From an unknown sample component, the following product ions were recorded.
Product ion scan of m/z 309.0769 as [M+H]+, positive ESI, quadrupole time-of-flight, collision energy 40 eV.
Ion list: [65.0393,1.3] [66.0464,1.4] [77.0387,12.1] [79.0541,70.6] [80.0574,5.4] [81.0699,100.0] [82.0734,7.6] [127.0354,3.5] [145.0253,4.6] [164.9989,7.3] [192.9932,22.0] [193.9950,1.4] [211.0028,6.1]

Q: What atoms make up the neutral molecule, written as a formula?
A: C13H15F3O3S
Q: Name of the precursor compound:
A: 2-{[3-(trifluoromethyl)benzenesulfonyl]methyl}oxane
Q: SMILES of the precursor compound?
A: O=S(=O)(CC1CCCCO1)c1cccc(C(F)(F)F)c1
